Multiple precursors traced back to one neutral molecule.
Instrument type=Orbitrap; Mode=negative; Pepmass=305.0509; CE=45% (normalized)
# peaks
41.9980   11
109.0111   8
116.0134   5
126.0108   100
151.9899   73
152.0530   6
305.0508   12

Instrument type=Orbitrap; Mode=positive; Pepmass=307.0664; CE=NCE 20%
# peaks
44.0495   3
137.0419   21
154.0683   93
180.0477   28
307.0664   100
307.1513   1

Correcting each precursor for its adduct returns 306.0582 from 305.0509 as [M-H]-; 306.0591 from 307.0664 as [M+H]+.
{"formula": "C15H15ClN2OS", "fragments": "from the [M+H]+ precursor, 180.0477 C9H10NOS+, 154.0683 C8H12NS+, 137.0419 C8H9S+, 44.0495 C2H6N+", "name": "N-(3-chlorophenyl)-3-(thiophen-3-yl)pyrrolidine-1-carboxamide", "smiles": "C(=O)(Nc1cccc(Cl)c1)N1CCC(c2ccsc2)C1"}
